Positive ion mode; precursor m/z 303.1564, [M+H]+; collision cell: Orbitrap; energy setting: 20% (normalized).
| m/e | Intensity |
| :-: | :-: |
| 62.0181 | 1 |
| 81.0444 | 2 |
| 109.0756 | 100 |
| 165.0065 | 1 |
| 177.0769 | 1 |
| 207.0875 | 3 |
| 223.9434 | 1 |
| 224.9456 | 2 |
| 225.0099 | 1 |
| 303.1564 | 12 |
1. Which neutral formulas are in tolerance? C14H18N6O2 (0.0 ppm), C16H21F3O2 (-0.8 ppm), C19H20F2O (+3.0 ppm), C11H19FN6O3 (-3.8 ppm); 14 CHNOPSFCl formulas within 5 ppm
2. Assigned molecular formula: C14H18N6O2
3. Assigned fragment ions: 207.0875 C9H11N4O2+; 109.0756 C6H9N2+
4. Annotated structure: CCn1nccc1CN(CCO)c1ncnc2onc(C)c12
